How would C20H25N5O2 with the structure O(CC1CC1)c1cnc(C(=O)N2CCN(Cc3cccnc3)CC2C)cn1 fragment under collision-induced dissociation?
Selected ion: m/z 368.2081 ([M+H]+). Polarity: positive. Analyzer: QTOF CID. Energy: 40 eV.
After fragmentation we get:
92.050 28 C6H6N+
94.067 100 C6H8N+
95.025 22 C4H3N2O+
98.084 19 C5H10N2+
123.020 43 C5H3N2O2+
166.062 35 C7H8N3O2+
177.066 24 C9H9N2O2+
221.104 29 C10H13N4O2+
